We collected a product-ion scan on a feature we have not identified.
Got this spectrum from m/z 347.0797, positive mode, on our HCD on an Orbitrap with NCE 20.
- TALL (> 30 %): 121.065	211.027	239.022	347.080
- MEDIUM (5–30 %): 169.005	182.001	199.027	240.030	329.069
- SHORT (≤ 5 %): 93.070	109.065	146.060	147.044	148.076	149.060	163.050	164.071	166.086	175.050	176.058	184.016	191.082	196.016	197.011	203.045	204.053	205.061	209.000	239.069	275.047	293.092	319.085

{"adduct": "[M+H]+", "formula": "C17H15ClN2O4", "smiles": "Cc1ccc(OCC(=O)NN=Cc2cc3c(cc2Cl)OCO3)cc1"}
